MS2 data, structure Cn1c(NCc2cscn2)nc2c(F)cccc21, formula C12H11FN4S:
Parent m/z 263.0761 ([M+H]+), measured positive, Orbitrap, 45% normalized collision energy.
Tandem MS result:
DOMINANT	98.0060 / 116.0166
INTERMEDIATE	70.9951 / 164.0621 / 165.0700 / 166.0778
MINOR	44.9795 / 178.0779 / 263.0765
